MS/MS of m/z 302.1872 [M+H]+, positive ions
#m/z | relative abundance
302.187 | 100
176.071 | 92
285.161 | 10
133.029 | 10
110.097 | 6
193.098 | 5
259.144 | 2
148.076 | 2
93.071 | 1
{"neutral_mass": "301.1790", "formula": "C17H23N3O2", "fragments": "285.161 C17H21N2O2+; 193.098 C10H13N2O2+; 176.071 C10H10NO2+; 133.029 C8H5O2+; 110.097 C7H12N+", "name": "N-{3-aminospiro[3.3]heptan-1-yl}-2,3,4,5-tetrahydro-1,4-benzoxazepine-9-carboxamide", "smiles": "NC1CC(NC(=O)c2cccc3c2OCCNC3)C12CCC2", "instrument": "Bruker timsTOF Pro 2", "collision_energy": "20 eV", "ccs": "176.2"}
